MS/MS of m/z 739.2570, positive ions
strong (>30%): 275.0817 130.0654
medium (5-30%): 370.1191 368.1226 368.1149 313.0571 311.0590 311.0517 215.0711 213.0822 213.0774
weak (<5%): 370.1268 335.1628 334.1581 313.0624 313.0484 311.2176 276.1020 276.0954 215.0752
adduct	[2M+H]+
formula	C20H20ClN3O2
smiles	CC(C)NC(=O)c1ccc(Cl)c(NC(=O)Cc2c[nH]c3ccccc23)c1
instrument	Bruker timsTOF Pro 2
collision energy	60 eV
ccs	263.1
